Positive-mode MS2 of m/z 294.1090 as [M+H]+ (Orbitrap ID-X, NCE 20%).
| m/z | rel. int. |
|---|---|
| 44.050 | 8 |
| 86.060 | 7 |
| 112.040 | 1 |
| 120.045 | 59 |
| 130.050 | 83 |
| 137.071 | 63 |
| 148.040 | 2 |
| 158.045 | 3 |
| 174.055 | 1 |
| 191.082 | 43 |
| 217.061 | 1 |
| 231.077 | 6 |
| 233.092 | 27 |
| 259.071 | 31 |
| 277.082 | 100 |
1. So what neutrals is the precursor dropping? H3N (ammonia) to 277.082
2. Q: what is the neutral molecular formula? C13H15N3O5
3. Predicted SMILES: CC(NC(=O)CC(=O)O)C(=O)Nc1ccccc1C(N)=O
4. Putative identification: 3-[[1-(2-carbamoylanilino)-1-oxopropan-2-yl]amino]-3-oxopropanoic acid
